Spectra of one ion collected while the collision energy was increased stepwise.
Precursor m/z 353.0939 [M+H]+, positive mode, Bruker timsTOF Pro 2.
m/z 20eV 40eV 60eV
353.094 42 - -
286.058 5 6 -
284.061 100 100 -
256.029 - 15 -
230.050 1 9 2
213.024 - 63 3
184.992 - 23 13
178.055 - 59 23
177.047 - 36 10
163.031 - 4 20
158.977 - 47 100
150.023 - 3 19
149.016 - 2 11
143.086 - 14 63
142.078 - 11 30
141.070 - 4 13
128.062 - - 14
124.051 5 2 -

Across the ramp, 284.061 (C14H16Cl2NO+) is the base peak at the low end and 158.977 (C7H5Cl2+) at the high end.
Give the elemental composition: C16H18Cl2N4O. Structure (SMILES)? c1(Cl)cccc(Cl)c1C1CCN(C(=O)CCn2cncn2)CC1.
